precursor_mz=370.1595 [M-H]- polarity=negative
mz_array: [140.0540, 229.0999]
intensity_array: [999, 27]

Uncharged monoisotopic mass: 371.1667. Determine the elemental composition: C20H25N3O2S. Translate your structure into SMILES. Cc1c(NC(=O)c2cnc(C(C)(C)C)s2)cccc1C(=O)N1CCCC1. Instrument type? Bruker timsTOF Pro 2. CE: 40 eV. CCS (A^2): 202.9.
